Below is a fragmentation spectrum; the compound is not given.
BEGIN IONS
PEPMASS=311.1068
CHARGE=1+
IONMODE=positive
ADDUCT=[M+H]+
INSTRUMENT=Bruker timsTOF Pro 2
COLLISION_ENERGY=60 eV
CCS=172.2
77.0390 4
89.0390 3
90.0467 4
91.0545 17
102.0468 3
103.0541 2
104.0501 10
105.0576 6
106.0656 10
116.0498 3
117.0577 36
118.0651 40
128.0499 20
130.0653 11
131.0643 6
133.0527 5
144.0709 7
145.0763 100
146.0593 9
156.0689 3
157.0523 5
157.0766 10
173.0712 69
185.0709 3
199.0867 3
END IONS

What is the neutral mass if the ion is [M+H]+? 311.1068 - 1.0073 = 310.0995 Da.
56 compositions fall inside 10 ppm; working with C14H18N2O4S (+2.6 ppm; RDBE 7).
Assign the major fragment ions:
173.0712 C10H9N2O+, loss of C4H10O3S
145.0763 C9H9N2+, loss of C5H10O4S
130.0653 C9H8N+, loss of C5H11NO4S
128.0499 C9H6N+, loss of C5H13NO4S
118.0651 C8H8N+, loss of C6H11NO4S
117.0577 C8H7N+, loss of C6H12NO4S
106.0656 C7H8N+, loss of C7H11NO4S
104.0501 C7H6N+, loss of C7H13NO4S
91.0545 C7H7+, loss of C7H12N2O4S
Substructure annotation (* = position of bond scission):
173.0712 *Nc1cccc(-c2ncco2)c1C
106.0656 *Nc1cccc(*)c1C
104.0501 *Nc1cccc(*)c1C
91.0545 *c1cccc(*)c1C
Identified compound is 2-methoxy-N-[2-methyl-3-(1,3-oxazol-2-yl)phenyl]propane-1-sulfonamide; C14H18N2O4S; COC(C)CS(=O)(=O)Nc1cccc(-c2ncco2)c1C
